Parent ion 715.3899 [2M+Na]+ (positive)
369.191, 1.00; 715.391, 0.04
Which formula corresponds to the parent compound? C18H26N4O3. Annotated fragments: 369.191 C18H26N4NaO3+. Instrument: Bruker timsTOF Pro 2. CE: 20 eV. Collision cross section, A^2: 272.1.
